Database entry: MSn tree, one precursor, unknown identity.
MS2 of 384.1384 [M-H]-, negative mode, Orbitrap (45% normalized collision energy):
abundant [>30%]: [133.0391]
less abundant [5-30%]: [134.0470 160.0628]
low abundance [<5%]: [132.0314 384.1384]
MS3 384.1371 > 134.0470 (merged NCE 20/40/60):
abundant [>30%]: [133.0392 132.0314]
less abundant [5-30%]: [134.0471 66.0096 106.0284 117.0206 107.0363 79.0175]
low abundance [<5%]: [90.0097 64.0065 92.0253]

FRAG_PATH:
C21H15FN7- -(C16H11FN2)-> C5H4N5-
Q: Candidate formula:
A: C21H16FN7
Q: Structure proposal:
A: c1c(C(C)Nc2ncnc3nc[nH]c23)c(-c2ccccn2)nc2cc(F)ccc12
